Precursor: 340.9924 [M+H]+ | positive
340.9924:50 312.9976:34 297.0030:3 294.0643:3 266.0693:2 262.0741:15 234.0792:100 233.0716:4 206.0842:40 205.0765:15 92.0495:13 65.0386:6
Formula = C16H9BrN2O2
Fragments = 312.9976 C15H10BrN2O+; 262.0741 C16H10N2O2+; 234.0792 C15H10N2O+
Smiles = c12ccccc1[nH]c(-c1cc3cc(Br)ccc3oc1=O)n2
Instrument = Orbitrap ID-X
Collision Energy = NCE 60
